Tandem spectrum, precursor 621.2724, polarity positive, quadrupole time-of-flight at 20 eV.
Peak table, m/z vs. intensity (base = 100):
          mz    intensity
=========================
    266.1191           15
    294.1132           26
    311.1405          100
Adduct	[2M+H]+
Formula	C15H19FN2O4
Fragments	311.1405 C15H20FN2O4+, 294.1132 C15H17FNO4+, 266.1191 C14H17FNO3+
Smiles	COC1CC(C(N)=O)N(C(=O)CCOc2ccccc2F)C1
